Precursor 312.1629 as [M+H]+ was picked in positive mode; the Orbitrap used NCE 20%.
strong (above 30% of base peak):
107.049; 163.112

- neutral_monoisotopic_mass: 311.1555
- Candidate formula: C16H25NO3S
- Major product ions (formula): 163.112 C11H15O+; 107.049 C7H7O+
- What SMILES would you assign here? CCCCOc1ccc(CNC2(C)CCS(=O)(=O)C2)cc1
